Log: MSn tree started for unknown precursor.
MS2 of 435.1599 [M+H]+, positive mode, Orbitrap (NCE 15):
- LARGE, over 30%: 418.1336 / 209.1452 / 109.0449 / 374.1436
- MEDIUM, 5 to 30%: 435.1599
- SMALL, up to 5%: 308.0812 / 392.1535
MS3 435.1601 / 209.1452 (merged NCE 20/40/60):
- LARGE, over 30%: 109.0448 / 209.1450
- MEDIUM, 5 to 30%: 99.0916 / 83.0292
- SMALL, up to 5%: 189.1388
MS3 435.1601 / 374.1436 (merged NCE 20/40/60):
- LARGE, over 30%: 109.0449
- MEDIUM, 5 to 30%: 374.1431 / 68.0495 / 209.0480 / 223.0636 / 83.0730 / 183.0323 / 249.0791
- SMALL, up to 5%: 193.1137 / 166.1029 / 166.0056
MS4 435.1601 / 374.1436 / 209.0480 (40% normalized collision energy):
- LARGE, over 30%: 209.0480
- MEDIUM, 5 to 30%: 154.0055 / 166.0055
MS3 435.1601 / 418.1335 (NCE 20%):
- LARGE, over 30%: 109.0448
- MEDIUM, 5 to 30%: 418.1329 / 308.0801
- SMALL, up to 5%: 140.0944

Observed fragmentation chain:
C21H25ClFN4O3+, minus C9H7ClN2O3 gives C12H18FN2+
C21H25ClFN4O3+, minus CH3NO2 gives C20H22ClFN3O+, minus C10H12FN gives C10H10ClN2O+
C21H25ClFN4O3+, minus H3N gives C21H22ClFN3O3+
FORMULA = C21H24ClFN4O3
SMILES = CC1CN(Cc2ccc(F)cc2)CCN1C(=O)COc1ccc(Cl)cc1NC(N)=O
